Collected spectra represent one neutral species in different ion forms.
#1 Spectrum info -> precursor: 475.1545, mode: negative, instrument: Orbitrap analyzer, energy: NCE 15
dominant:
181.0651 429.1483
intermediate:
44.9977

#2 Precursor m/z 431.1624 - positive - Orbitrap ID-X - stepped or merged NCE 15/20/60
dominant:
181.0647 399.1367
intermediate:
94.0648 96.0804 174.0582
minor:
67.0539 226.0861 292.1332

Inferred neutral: 430.1563 from 475.1545 as [M+HCOO]-; 430.1551 from 431.1624 as [M+H]+
1. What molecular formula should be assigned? C22H26N2O5S
2. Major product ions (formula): from the [M+HCOO]- precursor, 429.1483 C22H25N2O5S-
3. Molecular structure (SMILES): COC1(CNC(=O)C2c3ccccc3Oc3ccccc32)CCN(S(C)(=O)=O)CC1
